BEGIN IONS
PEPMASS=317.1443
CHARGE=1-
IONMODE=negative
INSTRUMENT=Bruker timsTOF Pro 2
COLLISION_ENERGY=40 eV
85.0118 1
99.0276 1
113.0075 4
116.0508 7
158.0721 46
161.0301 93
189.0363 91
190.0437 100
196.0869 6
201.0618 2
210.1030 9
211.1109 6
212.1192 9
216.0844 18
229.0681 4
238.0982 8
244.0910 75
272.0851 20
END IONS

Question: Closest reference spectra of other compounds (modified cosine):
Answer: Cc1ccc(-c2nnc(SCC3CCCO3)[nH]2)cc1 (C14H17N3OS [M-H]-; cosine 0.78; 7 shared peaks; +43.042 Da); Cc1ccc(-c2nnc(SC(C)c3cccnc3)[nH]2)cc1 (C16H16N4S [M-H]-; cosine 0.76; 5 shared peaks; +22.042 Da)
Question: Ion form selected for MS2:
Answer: [M-H]-
Question: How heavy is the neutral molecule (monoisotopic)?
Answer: 318.1514
Question: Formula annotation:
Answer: C16H22N4OS
Question: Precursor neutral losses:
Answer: C2H7N (dimethylamine or ethylamine) to 272.0851
Question: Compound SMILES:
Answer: Cc1ccc(-c2nnc(SC(C(=O)N(C)C)C(C)C)[nH]2)cc1
